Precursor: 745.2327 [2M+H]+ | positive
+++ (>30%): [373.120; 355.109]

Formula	C19H17FN2O5
Instrument	Bruker timsTOF Pro 2
Collision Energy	20 eV
Ccs	248.4
